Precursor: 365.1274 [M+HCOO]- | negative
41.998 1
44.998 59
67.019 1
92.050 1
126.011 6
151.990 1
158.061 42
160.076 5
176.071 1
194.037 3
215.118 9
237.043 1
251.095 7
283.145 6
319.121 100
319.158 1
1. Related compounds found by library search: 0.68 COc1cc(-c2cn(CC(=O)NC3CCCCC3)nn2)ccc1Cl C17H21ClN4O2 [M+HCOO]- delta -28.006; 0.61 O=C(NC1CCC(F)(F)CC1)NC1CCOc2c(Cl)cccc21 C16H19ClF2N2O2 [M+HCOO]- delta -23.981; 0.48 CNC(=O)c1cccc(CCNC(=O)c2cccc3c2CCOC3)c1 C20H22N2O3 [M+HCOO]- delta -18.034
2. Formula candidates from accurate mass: C17H21ClN2O2 (+0.1 ppm), C16H21N2O3P (+0.7 ppm), C13H22FN2O4P (-2.9 ppm), C11H21F4N2O2P (+4.7 ppm), C10H18ClFN8O (+4.9 ppm); 24 CHNOPSFCl formulas within 5 ppm
3. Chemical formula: C17H21ClN2O2
4. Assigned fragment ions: 319.121 C17H20ClN2O2-, 283.145 C17H19N2O2-, 251.095 C13H16ClN2O-, 215.118 C13H15N2O-, 160.076 C10H10NO-, 158.061 C10H8NO-, 126.011 C6H5ClN-
5. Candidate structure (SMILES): O=C(NC1CCCCC1)c1cc(NC(=O)C2CC2)ccc1Cl
6. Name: 2-chloro-N-cyclohexyl-5-[(cyclopropylcarbonyl)amino]benzamide
7. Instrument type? Orbitrap ID-X
8. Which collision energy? NCE 60
